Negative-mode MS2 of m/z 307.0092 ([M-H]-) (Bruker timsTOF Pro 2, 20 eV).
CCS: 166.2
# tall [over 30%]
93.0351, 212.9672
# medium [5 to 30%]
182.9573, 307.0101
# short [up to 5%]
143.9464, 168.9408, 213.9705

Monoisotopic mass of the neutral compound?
308.0160
Parent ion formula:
C13H12BrN2O2-
Fragmentation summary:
212.9672 C7H6BrN2O-, 182.9573 C6H4BrN2-, 93.0351 C6H5O-
Ion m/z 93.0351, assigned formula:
C6H5O-
Precursor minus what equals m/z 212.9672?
C6H6O
Elemental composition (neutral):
C13H13BrN2O2
Rings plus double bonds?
8
What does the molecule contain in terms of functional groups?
amide; benzene ring; aryl bromide
Name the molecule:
4-bromo-N-(2-phenoxyethyl)-1H-pyrrole-2-carboxamide
Putative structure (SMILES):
c1ccccc1OCCNC(=O)c1cc(Br)c[nH]1
